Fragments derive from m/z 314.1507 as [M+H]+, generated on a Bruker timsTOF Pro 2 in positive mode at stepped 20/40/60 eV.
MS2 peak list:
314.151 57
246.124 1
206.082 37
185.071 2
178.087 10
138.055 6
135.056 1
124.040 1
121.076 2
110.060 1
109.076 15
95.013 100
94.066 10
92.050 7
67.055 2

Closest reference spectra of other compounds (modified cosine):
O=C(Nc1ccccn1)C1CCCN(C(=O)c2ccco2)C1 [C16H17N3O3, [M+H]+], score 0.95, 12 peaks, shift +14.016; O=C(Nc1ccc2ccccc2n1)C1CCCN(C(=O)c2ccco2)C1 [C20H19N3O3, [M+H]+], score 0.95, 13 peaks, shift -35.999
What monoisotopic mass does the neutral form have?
313.1426
Candidate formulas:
C10H19N9OS (+0.3 ppm), C17H19N3O3 (+2.5 ppm), C9H23N5O5S (+4.6 ppm), C13H25ClFNO4 (-7.0 ppm), C17H22ClF2N (+8.1 ppm); 34 CHNOPSFCl formulas within 10 ppm
Which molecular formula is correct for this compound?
C17H19N3O3
Report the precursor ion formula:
C17H20N3O3+
Assign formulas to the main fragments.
206.082 C11H12NO3+, 178.087 C10H12NO2+, 138.055 C7H8NO2+, 109.076 C6H9N2+, 95.013 C5H3O2+, 94.066 C6H8N+, 92.050 C6H6N+
Which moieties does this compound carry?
amide; pyridine; piperidine; furan
Give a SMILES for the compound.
Cc1ccnc(NC(=O)C2CCCN(C(=O)c3ccco3)C2)c1
